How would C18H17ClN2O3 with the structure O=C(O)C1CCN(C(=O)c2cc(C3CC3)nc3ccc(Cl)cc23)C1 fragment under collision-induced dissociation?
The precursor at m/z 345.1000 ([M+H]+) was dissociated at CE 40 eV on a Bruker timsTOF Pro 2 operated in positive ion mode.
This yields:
Tall: 345.1000 [C18H18ClN2O3+]; 204.0581 [C12H11ClN+]
Medium: 203.0502; 232.0538 [C13H11ClNO+]; 317.1054 [C17H18ClN2O2+]; 245.0848 [C14H14ClN2+]; 169.0893 [C12H11N+]; 176.0270 [C10H7ClN+]; 202.0421 [C12H9ClN+]
Short: 163.0188; 168.0813 [C12H10N+]; 167.0742 [C12H9N+]
Collision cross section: 182.2
